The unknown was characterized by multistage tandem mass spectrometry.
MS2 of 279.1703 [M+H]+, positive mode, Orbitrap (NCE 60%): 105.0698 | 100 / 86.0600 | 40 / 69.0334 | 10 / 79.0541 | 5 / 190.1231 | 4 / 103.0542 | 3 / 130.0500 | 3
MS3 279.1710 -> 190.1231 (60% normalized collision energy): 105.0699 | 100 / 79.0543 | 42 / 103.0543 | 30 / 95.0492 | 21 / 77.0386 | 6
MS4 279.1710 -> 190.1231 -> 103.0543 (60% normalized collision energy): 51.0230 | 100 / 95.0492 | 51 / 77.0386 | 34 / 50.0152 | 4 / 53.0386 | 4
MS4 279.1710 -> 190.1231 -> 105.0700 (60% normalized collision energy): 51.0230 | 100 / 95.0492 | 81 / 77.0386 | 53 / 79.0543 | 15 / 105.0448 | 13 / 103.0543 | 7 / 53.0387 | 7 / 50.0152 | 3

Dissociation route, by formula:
C15H23N2O3+ -(C3H7NO2)-> C12H16NO+ -(C4H9NO)-> C8H7+
C15H23N2O3+ -(C3H7NO2)-> C12H16NO+ -(C4H7NO)-> C8H9+
1. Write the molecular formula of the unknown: C15H22N2O3
2. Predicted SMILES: c1cccc(CCNC(=O)CCCNC(=O)OCC)c1
3. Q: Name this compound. santacruzamate A
